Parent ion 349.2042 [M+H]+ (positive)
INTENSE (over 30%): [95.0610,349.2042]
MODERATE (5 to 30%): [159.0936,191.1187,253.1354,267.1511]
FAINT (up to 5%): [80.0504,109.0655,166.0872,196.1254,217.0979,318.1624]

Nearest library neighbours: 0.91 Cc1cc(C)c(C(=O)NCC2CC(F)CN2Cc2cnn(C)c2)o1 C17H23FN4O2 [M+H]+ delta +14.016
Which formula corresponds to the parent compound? C18H25FN4O2
For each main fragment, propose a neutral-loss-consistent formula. 267.1511 C14H20FN2O2+, 253.1354 C13H18FN2O2+, 196.1254 C10H15FN3+, 159.0936 C7H12FN2O+
Loss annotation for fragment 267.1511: C4H6N2
Rings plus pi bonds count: 8
Putative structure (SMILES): CCc1ccc(C(=O)N(C)CC2CC(F)CN2Cc2cnn(C)c2)o1
MS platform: Bruker timsTOF Pro 2
Collision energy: 20 eV
CCS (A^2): 180.4
